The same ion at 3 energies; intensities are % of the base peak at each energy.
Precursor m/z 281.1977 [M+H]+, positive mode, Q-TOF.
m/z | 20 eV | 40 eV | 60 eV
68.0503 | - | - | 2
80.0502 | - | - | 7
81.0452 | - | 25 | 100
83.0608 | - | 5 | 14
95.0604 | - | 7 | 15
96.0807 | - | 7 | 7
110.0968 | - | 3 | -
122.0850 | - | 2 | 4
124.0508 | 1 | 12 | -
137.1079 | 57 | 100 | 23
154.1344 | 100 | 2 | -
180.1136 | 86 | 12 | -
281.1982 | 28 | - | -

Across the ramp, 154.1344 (C8H16N3+) is the base peak at the low end and 81.0452 (C4H5N2+) at the high end.
fragments: 180.1136 C9H14N3O+; 154.1344 C8H16N3+; 137.1079 C8H13N2+; 124.0508 C5H6N3O+; 95.0604 C5H7N2+; 83.0608 C4H7N2+; 81.0452 C4H5N2+
formula: C14H24N4O2
smiles: CC(C)Cn1ccnc1CNC(=O)NC1CCCOC1
